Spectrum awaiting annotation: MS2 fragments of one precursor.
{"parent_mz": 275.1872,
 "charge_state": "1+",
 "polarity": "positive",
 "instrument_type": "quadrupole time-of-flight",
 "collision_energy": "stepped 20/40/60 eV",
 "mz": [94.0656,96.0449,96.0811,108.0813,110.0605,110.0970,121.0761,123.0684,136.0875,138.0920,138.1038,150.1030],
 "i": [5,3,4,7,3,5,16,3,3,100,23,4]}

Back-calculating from [M+H]+, 275.1872 - 1.0073 yields a neutral mass of 274.1799 Da.
8 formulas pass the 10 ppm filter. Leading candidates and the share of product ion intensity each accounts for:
C15H22N4O +2.1 ppm, 100%
C12H23FN4O2 -2.1 ppm, 87%
C13H27N2O2P -4.0 ppm, 74%
Highest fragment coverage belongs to C15H22N4O, which deviates by +2.1 ppm and has RDBE 7.
Given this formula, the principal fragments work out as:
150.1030 C8H12N3+, loss of C7H11NO
138.1038 C7H12N3+, loss of C8H11NO
138.0920 C8H12NO+, loss of C7H11N3
121.0761 C7H9N2+, loss of C8H14N2O
110.0970 C7H12N+, loss of C8H11N3O
108.0813 C7H10N+, loss of C8H13N3O
94.0656 C6H8N+, loss of C9H15N3O
Taken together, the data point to Cc1nc(C(C)C)oc1CN1CCCC1c1ccn[nH]1 (C15H22N4O).
